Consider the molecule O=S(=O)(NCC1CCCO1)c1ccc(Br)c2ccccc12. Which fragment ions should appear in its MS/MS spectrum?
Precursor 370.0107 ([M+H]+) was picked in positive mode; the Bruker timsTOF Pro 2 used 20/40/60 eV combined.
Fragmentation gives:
{<67.0529, 72>; <84.0810, 637>; <85.0646, 173>; <100.0747, 34>; <109.9906, 82>; <126.0463, 999>; <164.0384, 406>; <192.9642, 75>; <204.9648, 626>; <220.9593, 59>; <222.9586, 141>; <232.9734, 65>; <268.9225, 53>; <268.9260, 71>; <270.9263, 180>; <285.9552, 45>; <370.0156, 85>}
